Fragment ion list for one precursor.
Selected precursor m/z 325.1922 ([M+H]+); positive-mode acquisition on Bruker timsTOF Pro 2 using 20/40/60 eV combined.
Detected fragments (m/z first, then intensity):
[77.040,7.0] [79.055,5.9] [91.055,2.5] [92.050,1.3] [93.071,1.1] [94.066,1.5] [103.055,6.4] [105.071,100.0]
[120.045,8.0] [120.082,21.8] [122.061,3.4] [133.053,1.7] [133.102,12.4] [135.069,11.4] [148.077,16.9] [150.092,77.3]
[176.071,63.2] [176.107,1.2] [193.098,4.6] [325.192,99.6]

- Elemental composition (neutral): C20H24N2O2
- Translate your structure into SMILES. Cc1ccccc1CC(C)NC(=O)c1ccc2c(c1)N(C)CCO2
